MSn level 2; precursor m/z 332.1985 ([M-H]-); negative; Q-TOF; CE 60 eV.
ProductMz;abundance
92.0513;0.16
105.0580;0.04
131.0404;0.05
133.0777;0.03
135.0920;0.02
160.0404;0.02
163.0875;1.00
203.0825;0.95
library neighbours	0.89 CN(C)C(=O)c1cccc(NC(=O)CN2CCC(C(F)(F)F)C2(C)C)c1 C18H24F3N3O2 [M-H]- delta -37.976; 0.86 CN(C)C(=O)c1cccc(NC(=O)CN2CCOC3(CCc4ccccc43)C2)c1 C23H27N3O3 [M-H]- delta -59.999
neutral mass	333.2052
formula	C18H27N3O3
fragments	203.0825 C11H11N2O2-, 163.0875 C9H11N2O-, 92.0513 C6H6N-
smiles	CCC1(C)COCCN1CC(=O)Nc1cccc(C(=O)N(C)C)c1
